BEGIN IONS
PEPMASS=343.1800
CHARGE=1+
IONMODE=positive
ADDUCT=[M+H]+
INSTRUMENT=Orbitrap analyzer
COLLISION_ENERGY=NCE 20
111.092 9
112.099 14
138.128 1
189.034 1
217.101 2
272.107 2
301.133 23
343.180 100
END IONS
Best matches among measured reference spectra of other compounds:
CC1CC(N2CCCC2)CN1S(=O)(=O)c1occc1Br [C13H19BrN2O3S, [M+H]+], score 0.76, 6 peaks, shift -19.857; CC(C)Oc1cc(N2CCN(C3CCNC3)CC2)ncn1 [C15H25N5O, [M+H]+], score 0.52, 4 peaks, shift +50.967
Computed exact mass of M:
342.1726
What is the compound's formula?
C15H26N4O3S
Molecular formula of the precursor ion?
C15H27N4O3S+
Detected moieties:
methoxy; tertiary amine; sulfonamide; pyrrolidine; pyrazole
What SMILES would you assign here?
COCCn1cc(S(=O)(=O)N2CC(N3CCCC3)CC2C)cn1
